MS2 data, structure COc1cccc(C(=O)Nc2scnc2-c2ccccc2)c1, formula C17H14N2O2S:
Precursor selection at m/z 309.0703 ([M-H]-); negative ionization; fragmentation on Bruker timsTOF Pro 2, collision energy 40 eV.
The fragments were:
strong (>30%): 174.026 261.067
medium (5-30%): 141.045 163.994 173.017
weak (<5%): 135.999 147.015 177.997 232.064 233.071 250.033 294.047 309.070
